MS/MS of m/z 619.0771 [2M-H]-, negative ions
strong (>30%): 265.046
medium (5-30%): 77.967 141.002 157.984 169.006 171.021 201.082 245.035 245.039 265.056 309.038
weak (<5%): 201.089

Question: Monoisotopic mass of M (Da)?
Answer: 310.0424
Question: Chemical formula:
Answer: C13H11FN2O4S
Question: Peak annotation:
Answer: 141.002 C6H5O2S-; 77.967 NO2S-
Question: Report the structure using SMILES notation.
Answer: O=C(O)c1ccc(F)c(S(=O)(=O)NCc2ccccn2)c1
Question: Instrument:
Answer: Bruker timsTOF Pro 2
Question: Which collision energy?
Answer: 60 eV
Question: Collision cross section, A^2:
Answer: 223.5
